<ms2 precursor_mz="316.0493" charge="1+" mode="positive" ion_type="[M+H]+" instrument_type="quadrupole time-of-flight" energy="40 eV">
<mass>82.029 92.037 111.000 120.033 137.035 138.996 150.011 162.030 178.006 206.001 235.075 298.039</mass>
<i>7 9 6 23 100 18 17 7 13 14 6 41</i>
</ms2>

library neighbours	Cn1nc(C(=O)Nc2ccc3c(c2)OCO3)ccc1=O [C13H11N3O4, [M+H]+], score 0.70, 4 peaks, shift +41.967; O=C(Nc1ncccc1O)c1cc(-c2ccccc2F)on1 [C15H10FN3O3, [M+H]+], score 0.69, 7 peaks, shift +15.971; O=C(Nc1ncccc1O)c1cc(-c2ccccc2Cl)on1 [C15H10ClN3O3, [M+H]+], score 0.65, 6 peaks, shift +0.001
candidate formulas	C12H17Cl2F2NS (-2.1 ppm), C15H10ClN3O3 (+3.0 ppm), C12H10FNO8 (+9.5 ppm); 72 CHNOPSFCl formulas within 10 ppm
formula	C15H10ClN3O3
fragments	298.039 C15H9ClN3O2+; 235.075 C14H9N3O+; 206.001 C10H5ClNO2+; 178.006 C9H5ClNO+; 150.011 C8H5ClN+; 137.035 C6H5N2O2+; 111.000 C6H4Cl+; 92.037 C5H4N2+
groups	amide, benzene ring, pyridine, aryl chloride
smiles	O=C(Nc1cnccc1O)c1cc(-c2cccc(Cl)c2)on1
